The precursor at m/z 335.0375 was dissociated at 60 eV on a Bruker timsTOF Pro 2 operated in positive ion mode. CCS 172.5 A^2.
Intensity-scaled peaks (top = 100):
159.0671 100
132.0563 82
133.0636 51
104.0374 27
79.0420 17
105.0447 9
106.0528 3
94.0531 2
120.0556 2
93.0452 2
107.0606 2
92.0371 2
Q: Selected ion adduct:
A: [M+H]+
Q: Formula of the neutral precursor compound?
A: C14H11ClN4O2S
Q: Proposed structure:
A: c1(-n2cccn2)ccncc1NS(=O)(=O)c1cccc(Cl)c1
Q: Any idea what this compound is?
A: 3-chloro-N-[4-(1H-pyrazol-1-yl)pyridin-3-yl]benzene-1-sulfonamide
